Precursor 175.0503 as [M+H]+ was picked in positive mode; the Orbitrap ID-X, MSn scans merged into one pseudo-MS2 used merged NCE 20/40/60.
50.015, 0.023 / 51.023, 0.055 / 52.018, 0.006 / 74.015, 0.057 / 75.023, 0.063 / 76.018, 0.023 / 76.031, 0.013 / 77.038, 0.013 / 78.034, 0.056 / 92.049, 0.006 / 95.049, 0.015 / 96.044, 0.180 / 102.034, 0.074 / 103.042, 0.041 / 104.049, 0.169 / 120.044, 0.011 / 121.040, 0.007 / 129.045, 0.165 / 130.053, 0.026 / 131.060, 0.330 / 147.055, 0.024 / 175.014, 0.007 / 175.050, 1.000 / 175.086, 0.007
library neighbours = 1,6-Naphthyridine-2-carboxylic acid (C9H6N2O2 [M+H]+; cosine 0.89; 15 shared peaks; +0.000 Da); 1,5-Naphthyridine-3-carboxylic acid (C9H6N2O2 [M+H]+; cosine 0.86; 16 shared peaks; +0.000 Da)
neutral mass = 174.0429
candidate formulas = C9H6N2O2 (+0.6 ppm), C6H10ClF3 (+4.1 ppm), C4H9F3N2S (-4.8 ppm)
formula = C9H6N2O2
precursor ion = C9H7N2O2+
groups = carboxylic acid; pyridine
smiles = OC(=O)c1ccnc2ccncc12
